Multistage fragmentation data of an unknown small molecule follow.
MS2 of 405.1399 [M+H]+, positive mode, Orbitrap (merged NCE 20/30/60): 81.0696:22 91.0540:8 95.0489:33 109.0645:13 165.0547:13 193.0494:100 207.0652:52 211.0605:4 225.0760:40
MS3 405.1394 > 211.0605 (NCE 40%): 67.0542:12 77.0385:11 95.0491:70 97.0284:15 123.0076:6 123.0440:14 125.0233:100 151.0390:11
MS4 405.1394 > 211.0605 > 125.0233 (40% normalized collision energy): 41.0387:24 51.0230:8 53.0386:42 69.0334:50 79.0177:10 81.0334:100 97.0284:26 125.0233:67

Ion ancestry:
C17H25O11+ -(C7H14O6)-> C10H11O5+ -(C4H6O2)-> C6H5O3+
- Elemental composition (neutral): C17H24O11
- Is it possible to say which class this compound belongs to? Lipids and lipid-like molecules > Prenol lipids > Terpene glycosides
- Structure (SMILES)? COC(=O)C1=COC(OC2OC(CO)C(O)C(O)C2O)C2C(C)CC(=O)C12O
- Putative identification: Hastatoside
